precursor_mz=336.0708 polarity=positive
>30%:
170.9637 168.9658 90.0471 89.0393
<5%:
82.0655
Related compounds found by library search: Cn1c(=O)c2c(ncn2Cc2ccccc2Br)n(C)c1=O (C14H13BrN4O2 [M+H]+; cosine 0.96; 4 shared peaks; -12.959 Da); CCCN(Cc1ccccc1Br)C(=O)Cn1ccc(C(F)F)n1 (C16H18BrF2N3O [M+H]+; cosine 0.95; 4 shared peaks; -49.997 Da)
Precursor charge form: [M+H]+
Neutral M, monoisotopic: 335.0633
What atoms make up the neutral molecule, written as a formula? C15H18BrN3O
Major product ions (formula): 168.9658 C7H6Br+; 90.0471 C7H6+; 89.0393 C7H5+; 82.0655 C5H8N+
How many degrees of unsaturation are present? 8
Tentative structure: c1(Br)ccccc1CN1CCC(c2nc(C)no2)CC1
Name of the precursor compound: 1-[(2-bromophenyl)methyl]-4-(3-methyl-1,2,4-oxadiazol-5-yl)piperidine
Instrument: Bruker timsTOF Pro 2
CE: 60 eV
CCS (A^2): 165.6
